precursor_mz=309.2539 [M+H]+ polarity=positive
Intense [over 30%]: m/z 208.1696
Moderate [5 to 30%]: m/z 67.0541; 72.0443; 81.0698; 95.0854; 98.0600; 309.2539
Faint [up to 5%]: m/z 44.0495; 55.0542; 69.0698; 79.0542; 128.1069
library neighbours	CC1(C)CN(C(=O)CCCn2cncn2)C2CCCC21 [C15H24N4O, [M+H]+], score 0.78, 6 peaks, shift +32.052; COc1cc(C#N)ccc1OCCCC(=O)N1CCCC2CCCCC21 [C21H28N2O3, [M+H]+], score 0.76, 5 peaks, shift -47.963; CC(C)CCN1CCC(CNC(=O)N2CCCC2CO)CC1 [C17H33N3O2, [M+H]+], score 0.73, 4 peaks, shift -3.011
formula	C18H32N2O2
precursor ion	C18H33N2O2+
rdbe	4
smiles	O=C(NCCN1CCC(O)CC1)C1CCCC2CCCCC21
instrument	Orbitrap ID-X, MSn scans merged into one pseudo-MS2
collision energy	NCE 20/40/45/60 merged
